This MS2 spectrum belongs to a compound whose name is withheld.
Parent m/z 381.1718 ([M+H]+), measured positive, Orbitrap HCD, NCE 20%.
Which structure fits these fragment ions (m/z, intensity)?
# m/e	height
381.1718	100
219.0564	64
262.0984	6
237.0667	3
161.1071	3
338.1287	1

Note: [M+H]+ assumed; M = 381.1718 - 1.0073 = 380.1645 Da.
Formula: C21H21FN4O2, -0.9 ppm, RDBE 13 (one of 45 candidates at 5 ppm).
Fragment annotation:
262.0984 C13H13FN3O2+, loss of C8H9N
237.0667 C14H9N2O2+, loss of C7H13FN2
219.0564 C11H8FN2O2+, loss of C10H14N2
Spectrum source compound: COc1cn(-c2ccc(F)cc2)nc1C(=O)N1CCN(c2ccccc2)CC1, C21H21FN4O2.
